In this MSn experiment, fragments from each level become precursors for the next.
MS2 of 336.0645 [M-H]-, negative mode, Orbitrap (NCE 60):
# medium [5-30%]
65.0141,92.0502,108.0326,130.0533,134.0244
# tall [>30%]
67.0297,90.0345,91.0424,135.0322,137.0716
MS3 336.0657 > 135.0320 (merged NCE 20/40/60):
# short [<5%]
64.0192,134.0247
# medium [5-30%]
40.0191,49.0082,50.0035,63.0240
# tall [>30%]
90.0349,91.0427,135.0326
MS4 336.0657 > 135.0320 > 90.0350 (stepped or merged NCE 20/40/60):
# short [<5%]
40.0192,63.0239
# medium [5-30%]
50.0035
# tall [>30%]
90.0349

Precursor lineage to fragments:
C14H14N3O5S- -(C7H9N2O3S)-> C7H5NO2- -(CHO2)-> C6H4N-
Identify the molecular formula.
C14H15N3O5S
What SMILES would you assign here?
OC(=O)c1ccc(NS(=O)(=O)c2cnn(C3CCOC3)c2)cc1
